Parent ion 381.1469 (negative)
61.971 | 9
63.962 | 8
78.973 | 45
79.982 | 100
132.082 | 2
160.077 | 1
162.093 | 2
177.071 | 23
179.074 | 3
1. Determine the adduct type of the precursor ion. [M-H]-
2. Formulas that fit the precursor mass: C16H25F3N2O3S (+1.0 ppm), C12H27ClF3N4O2P (+7.7 ppm), C20H25F2O3P (+8.5 ppm); 108 CHNOPSFCl formulas within 10 ppm
3. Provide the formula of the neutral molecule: C16H25F3N2O3S
4. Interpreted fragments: 79.982 H2NO2S-; 78.973 HNO2S-; 61.971 NOS-
5. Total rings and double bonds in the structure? 4
6. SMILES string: NS(=O)(=O)CC1CCCN(C(=O)C2C3CCC(CC3)C2C(F)(F)F)C1
7. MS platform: Bruker timsTOF Pro 2
8. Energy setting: 60 eV
9. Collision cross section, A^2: 181.0
